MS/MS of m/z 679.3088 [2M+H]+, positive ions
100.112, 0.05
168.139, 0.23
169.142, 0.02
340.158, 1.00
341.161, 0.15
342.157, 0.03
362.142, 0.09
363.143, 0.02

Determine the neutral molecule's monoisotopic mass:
339.1504
Deduce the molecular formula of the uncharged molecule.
C17H25NO4S
Substructure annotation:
amide, sulfone, benzene ring, piperidine
SMILES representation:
CC1CCN(C(=O)CCCOc2ccc(S(C)(=O)=O)cc2)CC1
Q: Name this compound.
4-(4-methanesulfonylphenoxy)-1-(4-methylpiperidin-1-yl)butan-1-one
Instrument:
Bruker timsTOF Pro 2
Energy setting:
stepped 20/40/60 eV
Collision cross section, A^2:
245.9
